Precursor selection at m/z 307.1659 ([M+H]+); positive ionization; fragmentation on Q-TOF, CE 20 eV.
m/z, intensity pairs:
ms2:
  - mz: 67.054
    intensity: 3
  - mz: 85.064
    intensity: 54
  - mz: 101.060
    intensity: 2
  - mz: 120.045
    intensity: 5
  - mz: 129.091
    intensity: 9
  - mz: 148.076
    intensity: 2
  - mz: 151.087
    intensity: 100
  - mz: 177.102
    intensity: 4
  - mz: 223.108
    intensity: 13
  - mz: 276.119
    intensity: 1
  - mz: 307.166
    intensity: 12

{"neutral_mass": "306.1580", "precursor_ion": "C16H23N2O4+", "fragments": "223.108 C11H15N2O3+; 177.102 C10H13N2O+; 151.087 C8H11N2O+; 129.091 C7H13O2+; 120.045 C7H6NO+; 85.064 C5H9O+; 67.054 C5H7+", "formula": "C16H22N2O4", "rdbe": "7", "groups": "amide, benzene ring", "smiles": "CNC(=O)c1ccc(NC(=O)C(C)OCC2CCCO2)cc1"}
